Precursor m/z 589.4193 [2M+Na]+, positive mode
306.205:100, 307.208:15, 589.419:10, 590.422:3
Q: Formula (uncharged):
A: C16H29NO3
Q: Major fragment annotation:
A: 306.205 C16H29NNaO3+
Q: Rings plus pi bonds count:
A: 3
Q: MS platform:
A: Bruker timsTOF Pro 2
Q: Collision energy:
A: 20 eV
Q: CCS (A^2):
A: 248.4
